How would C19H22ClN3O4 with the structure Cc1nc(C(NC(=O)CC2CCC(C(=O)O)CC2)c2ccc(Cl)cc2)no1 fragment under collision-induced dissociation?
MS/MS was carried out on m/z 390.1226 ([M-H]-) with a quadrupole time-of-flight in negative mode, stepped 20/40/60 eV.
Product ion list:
> m/z = 83.026 I = 100 id = C3H3N2O-
> m/z = 331.088 I = 51 id = C17H16ClN2O3-
> m/z = 390.124 I = 45 id = C19H21ClN3O4-
> m/z = 330.103 I = 34 id = C17H17ClN3O2-
> m/z = 222.044 I = 32 id = C10H9ClN3O-
> m/z = 184.098 I = 31 id = C9H14NO3-
> m/z = 304.076 I = 27
> m/z = 249.032 I = 21
Collision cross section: 191.1
